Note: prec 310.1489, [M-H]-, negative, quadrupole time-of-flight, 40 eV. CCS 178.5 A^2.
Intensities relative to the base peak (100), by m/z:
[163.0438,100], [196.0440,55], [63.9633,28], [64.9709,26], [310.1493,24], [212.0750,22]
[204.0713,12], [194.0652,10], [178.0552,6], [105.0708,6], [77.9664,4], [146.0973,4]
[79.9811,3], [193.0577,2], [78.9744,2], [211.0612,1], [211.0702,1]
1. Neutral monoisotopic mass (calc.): 311.1555
2. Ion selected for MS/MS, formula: C16H24NO3S-
3. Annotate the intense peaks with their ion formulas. 212.0750 C10H14NO2S-, 204.0713 C8H14NO3S-, 196.0440 C9H10NO2S-, 194.0652 C10H12NOS-, 178.0552 C6H12NO3S-, 163.0438 C6H11O3S-, 64.9709 HO2S-, 63.9633 O2S-
4. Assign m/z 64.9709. HO2S-
5. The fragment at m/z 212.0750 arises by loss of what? C6H10O
6. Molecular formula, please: C16H25NO3S
7. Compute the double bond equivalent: 5
8. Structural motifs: sulfonamide, benzene ring
9. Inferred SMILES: c1(C)cc(C)cc(C(C)NS(=O)(=O)CC2CCOCC2)c1
